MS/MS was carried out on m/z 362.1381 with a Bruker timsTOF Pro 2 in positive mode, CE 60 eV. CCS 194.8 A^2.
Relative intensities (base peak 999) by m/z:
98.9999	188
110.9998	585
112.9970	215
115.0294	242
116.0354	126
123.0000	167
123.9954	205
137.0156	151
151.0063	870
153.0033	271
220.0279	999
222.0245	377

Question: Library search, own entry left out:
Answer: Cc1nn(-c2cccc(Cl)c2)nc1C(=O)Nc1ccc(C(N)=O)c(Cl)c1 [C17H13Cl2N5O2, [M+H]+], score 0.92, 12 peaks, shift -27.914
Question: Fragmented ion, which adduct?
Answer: [M+H]+
Question: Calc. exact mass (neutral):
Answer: 361.1306
Question: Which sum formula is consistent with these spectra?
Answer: C17H20ClN5O2
Question: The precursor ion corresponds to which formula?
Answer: C17H21ClN5O2+
Question: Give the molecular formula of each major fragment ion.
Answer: 220.0279 C10H7ClN3O+; 110.9998 C6H4Cl+
Question: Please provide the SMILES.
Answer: Cc1nn(-c2cccc(Cl)c2)nc1C(=O)N1CC2OCCN(C)C2C1
